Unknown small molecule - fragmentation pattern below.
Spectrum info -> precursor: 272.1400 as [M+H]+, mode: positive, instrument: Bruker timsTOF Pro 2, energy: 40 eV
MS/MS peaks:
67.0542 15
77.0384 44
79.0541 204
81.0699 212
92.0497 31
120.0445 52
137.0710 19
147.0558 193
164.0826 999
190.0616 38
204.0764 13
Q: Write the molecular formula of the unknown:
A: C15H17N3O2
Q: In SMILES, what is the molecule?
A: Cc1oc2ncnc(NC(=O)C3CC3C3CC3)c2c1C
